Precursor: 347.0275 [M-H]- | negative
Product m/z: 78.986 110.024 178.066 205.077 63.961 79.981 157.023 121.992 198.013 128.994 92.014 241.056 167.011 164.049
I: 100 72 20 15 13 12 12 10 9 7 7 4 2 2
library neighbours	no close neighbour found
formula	C13H14ClFN2O4S
smiles	CN(Cc1ccc(F)cc1Cl)C(=O)C1CS(=O)(=O)CC(=O)N1
instrument	Bruker timsTOF Pro 2
collision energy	40 eV
ccs	192.6
